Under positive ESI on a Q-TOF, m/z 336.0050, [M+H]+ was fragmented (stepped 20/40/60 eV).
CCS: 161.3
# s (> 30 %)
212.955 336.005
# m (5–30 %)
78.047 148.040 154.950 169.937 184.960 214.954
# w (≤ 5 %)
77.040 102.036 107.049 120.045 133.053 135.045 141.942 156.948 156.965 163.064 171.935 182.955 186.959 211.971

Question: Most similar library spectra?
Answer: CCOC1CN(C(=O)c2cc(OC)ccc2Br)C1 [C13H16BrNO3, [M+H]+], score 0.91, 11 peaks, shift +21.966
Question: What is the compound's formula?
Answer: C12H12BrF2NO3
Question: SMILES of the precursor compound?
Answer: COc1ccc(Br)c(C(=O)N2CC(OC(F)F)C2)c1
